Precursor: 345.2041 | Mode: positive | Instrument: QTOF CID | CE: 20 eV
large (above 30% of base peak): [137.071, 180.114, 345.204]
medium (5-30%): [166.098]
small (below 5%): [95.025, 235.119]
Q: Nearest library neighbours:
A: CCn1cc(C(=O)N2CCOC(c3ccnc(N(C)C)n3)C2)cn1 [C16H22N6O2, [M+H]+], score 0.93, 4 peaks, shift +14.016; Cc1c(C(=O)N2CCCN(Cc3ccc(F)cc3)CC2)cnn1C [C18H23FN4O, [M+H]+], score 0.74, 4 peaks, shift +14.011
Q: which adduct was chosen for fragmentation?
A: [M+H]+
Q: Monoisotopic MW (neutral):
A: 344.1961
Q: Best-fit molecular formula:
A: C17H24N6O2
Q: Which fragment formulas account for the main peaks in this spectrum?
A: 180.114 C9H14N3O+, 166.098 C8H12N3O+, 137.071 C7H9N2O+
Q: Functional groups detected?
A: amide; morpholine; pyrazole; pyrimidine
Q: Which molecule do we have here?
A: N,N-dimethyl-4-[4-(1-propyl-1H-pyrazole-4-carbonyl)morpholin-2-yl]pyrimidin-2-amine
Q: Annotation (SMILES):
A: CCCn1cc(C(=O)N2CCOC(c3ccnc(N(C)C)n3)C2)cn1
